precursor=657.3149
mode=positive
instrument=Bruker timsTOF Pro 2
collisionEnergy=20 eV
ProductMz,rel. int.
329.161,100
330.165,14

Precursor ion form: [2M+H]+. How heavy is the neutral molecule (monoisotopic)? 328.1535. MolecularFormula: C17H20N4O3. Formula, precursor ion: C34H41N8O6+.
